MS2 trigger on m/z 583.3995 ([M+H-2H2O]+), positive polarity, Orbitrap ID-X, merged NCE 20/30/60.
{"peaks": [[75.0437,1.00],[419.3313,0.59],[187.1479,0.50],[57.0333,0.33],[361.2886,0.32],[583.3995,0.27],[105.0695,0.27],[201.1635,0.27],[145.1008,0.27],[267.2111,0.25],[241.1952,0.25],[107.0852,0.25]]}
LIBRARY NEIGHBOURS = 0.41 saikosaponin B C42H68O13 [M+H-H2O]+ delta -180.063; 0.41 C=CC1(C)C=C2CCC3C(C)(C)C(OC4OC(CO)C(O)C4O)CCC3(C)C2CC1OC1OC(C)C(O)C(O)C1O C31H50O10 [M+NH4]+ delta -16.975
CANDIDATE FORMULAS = C32H54F4N4O3 (+0.2 ppm), C36H58O8 (+0.3 ppm), C26H56F2N6O8 (+0.9 ppm), C26H57ClF2N8O4 (-4.2 ppm); 103 CHNOPSFCl formulas within 5 ppm
FORMULA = C36H58O8
CLASS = Prenol lipids
GROUPS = alcohol; glycoside
SMILES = CC1OC(OC2CCC3(C)C(CCC4(C)C3C=CC35OCC6(CCC(C)(C)CC63)C(O)CC45C)C2(C)CO)C(O)C(O)C1O
